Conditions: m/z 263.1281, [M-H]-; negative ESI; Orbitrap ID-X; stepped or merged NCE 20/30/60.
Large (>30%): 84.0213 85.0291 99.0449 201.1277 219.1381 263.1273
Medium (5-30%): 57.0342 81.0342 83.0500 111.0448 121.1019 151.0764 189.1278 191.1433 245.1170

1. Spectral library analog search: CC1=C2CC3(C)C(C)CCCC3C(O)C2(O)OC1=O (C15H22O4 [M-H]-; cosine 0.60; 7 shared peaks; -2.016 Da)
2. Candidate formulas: C10H21ClN4O2 (+0.3 ppm), C13H22F2OS (-2.1 ppm), C15H20O4 (-3.0 ppm); 6 CHNOPSFCl formulas within 5 ppm
3. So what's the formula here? C15H20O4
4. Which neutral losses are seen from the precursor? CO2 (carbon dioxide) to 219.1381
5. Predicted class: Prenol lipids / Terpene lactones
6. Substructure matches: lactone; alcohol
7. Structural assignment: C12C=C(C)CCC=C(CO)CC(O)C1C(=C)C(=O)O2
8. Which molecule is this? (6Z,10E)-4-hydroxy-6-(hydroxymethyl)-10-methyl-3-methylidene-3a,4,5,8,9,11a-hexahydrocyclodeca[b]furan-2-one
9. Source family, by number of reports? Asteraceae
